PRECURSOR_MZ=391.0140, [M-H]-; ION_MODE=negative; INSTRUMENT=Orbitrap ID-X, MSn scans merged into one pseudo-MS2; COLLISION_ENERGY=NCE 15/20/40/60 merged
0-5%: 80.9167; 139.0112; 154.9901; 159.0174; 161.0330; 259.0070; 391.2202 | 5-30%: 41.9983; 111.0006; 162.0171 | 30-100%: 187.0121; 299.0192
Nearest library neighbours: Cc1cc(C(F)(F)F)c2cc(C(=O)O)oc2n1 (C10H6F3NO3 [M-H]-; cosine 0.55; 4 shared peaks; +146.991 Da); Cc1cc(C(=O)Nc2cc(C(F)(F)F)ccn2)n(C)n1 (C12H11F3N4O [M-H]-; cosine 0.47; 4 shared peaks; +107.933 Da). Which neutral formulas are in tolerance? C10H18ClN2O8PS (+0.7 ppm), C15H12ClF3N2O3S (+0.9 ppm), C11H11ClFN6O5P (+3.0 ppm), C18H6ClFN6O2 (-3.1 ppm); 121 CHNOPSFCl formulas within 5 ppm. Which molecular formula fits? C15H12ClF3N2O3S. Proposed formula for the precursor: C15H11ClF3N2O3S-. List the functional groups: amide; sulfone; benzene ring; pyridine; trifluoromethyl; aryl chloride. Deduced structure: O=C(NCCS(=O)(=O)c1ccc(C(F)(F)F)cn1)c1ccc(Cl)cc1.
